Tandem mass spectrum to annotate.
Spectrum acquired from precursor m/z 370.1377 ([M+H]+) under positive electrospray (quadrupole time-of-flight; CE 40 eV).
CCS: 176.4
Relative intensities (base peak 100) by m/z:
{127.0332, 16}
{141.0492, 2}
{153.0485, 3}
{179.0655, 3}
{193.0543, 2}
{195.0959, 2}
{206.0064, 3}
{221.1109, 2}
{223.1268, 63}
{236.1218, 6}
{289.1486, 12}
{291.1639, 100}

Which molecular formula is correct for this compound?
C15H23N5O2S2
Enter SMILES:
Cc1nc(N2CCC(CCCn3ccnc3)CC2)sc1S(N)(=O)=O
Name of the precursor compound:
2-{4-[3-(1H-imidazol-1-yl)propyl]piperidin-1-yl}-4-methyl-1,3-thiazole-5-sulfonamide
